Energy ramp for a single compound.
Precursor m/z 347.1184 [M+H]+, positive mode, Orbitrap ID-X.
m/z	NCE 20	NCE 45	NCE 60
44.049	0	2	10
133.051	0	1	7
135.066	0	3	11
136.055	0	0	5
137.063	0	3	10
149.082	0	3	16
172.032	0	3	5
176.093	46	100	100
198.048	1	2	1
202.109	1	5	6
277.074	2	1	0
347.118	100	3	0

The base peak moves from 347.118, C16H17ClFN6+, at the lowest energy to 176.093, C8H10N5+, at the highest.
- Assign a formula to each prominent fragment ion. 176.093 C8H10N5+, 135.066 C6H7N4+
- Provide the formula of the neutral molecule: C16H16ClFN6
- Tentative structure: Cn1cnc2c(N3CCN(c4ccc(F)c(Cl)c4)CC3)ncnc21
